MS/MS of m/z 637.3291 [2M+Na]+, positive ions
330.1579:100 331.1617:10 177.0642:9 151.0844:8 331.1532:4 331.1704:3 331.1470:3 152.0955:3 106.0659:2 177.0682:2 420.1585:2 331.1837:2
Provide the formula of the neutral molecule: C16H22FN3O2
Structure, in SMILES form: Cc1ccc(C(C)NC(=O)NCC(=O)NCC2CC2)cc1F
Instrument: Bruker timsTOF Pro 2
Collision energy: 60 eV
CCS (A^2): 251.4
